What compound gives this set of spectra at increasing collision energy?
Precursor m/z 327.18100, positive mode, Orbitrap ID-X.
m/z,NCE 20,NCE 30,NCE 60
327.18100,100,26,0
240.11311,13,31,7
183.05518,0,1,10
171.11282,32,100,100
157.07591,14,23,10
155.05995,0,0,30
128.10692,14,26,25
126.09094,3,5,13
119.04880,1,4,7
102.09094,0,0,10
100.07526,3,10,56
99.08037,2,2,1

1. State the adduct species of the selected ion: [M+H]+
2. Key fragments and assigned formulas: 240.11311 C14H14N3O+, 157.07591 C10H9N2+, 155.05995 C10H7N2+, 128.10692 C7H14NO+, 126.09094 C7H12NO+, 100.07526 C5H10NO+
3. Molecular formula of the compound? C18H22N4O2
4. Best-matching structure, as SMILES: c1(C)ccc(-c2nc(C#N)c(NCCCN3CCOCC3)o2)cc1
